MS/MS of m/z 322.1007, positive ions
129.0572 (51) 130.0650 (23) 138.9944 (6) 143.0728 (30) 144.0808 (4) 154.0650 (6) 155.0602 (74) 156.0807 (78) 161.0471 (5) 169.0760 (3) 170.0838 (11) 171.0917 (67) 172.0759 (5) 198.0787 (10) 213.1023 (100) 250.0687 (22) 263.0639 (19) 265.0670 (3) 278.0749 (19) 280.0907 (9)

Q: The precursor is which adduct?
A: [M+H]+
Q: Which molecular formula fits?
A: C18H15N3OS
Q: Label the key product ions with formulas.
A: 213.1023 C13H13N2O+; 156.0807 C11H10N+; 155.0602 C10H7N2+
Q: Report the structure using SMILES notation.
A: c1(C2CC(c3cccs3)=NN2C(C)=O)ccc2ncccc2c1
Q: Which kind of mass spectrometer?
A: Orbitrap ID-X
Q: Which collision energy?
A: NCE 60%
